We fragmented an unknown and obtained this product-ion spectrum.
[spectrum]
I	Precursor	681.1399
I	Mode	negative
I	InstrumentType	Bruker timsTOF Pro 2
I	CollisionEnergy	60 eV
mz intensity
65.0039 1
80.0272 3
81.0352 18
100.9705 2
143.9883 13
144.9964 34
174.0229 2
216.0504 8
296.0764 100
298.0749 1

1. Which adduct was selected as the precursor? [2M-H]-
2. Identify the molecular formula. C15H16FNO5S
3. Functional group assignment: carboxylic acid; sulfonamide; benzene ring; furan; aryl fluoride
4. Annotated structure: Cc1oc(C(=O)O)cc1S(=O)(=O)N(C)C(C)c1ccc(F)cc1
5. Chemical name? 4-{[1-(4-fluorophenyl)ethyl](methyl)sulfamoyl}-5-methylfuran-2-carboxylic acid
